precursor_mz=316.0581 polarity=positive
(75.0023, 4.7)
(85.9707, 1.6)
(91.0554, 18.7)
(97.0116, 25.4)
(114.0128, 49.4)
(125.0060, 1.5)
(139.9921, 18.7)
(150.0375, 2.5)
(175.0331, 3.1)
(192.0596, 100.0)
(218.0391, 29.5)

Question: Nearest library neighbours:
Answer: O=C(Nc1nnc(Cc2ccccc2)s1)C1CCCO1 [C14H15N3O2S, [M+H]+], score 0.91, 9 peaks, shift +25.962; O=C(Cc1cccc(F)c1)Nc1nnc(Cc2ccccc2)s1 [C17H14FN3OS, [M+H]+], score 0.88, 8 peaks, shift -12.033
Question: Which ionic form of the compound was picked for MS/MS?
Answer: [M+H]+
Question: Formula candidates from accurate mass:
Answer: C15H13N3OS2 (+2.6 ppm), C19H9NO4 (-7.4 ppm), C8H10FN9S2 (+7.5 ppm); 73 CHNOPSFCl formulas within 10 ppm
Question: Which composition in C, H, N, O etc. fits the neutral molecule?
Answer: C15H13N3OS2
Question: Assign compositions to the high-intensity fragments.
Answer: 218.0391 C10H8N3OS+; 192.0596 C9H10N3S+; 139.9921 C4H2N3OS+; 114.0128 C3H4N3S+; 97.0116 C5H5S+
Question: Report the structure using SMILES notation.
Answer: O=C(Cc1cccs1)Nc1nnc(Cc2ccccc2)s1
Question: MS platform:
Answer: Bruker timsTOF Pro 2
Question: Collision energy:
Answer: 40 eV
Question: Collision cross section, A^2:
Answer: 174.4
